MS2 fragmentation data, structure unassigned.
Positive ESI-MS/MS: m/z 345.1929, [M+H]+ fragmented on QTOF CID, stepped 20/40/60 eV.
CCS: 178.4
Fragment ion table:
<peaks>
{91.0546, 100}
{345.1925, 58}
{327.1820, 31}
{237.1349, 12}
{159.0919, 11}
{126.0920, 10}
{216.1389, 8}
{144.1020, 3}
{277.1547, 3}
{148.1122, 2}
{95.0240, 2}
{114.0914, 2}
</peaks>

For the [M+H]+ case the neutral comes to 345.1929 - 1.0073 = 344.1856 Da.
At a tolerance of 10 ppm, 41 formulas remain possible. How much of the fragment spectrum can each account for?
C11H24N10OS +0.3 ppm, 100%
C18H24N4O3 +2.3 ppm, 100%
C12H25N8O2P +5.3 ppm, 100%
C11H21FN10O2 +6.8 ppm, 100%
Tie-break: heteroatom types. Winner C18H24N4O3 (+2.3 ppm, RDBE 9); runner-up C11H24N10OS needs more element kinds.
Taking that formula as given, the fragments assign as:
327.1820 C18H23N4O2+, loss of water (H2O)
237.1349 C11H17N4O2+, loss of C7H8O
159.0919 C10H11N2+, loss of C8H14N2O3
126.0920 C7H12NO+, loss of C11H13N3O2
91.0546 C7H7+, loss of C11H18N4O3; benzyl/tropylium
The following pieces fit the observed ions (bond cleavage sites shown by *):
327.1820 *CC1(CNC(=O)c2ncc[nH]2)COCC(C)N1Cc1ccccc1
91.0546 *Cc1ccccc1
The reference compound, C1OCC(C)N(Cc2ccccc2)C1(CO)CNC(=O)c1ncc[nH]1, has the formula C18H24N4O3.
